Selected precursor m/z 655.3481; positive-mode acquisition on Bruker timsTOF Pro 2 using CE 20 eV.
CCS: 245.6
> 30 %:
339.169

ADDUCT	[2M+Na]+
NEUTRAL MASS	316.1787
FORMULA	C18H24N2O3
FRAGMENTS	339.169 C18H24N2NaO3+
